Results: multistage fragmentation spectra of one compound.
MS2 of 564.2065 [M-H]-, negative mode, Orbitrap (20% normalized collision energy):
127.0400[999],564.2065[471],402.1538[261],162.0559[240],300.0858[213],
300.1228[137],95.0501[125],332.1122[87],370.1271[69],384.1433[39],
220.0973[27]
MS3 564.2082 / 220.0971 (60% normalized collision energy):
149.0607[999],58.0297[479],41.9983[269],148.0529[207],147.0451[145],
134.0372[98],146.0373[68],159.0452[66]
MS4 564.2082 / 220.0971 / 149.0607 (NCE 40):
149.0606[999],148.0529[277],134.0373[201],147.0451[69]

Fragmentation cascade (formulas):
C27H34NO12-, minus C15H20O9 gives C12H14NO3-, minus C3H5NO gives C9H9O2-
{"formula": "C27H35NO12", "class": "Terpene glycosides", "smiles": "C=CC1C(OC2OC(CO)C(O)C(O)C2O)OC=C(C(=O)OC)C1CC1c2cc(O)c(O)cc2CCN1C(C)=O", "name": "Ipecoside", "reported_from": "Carapichea ipecacuanha, Psychotria borucana"}
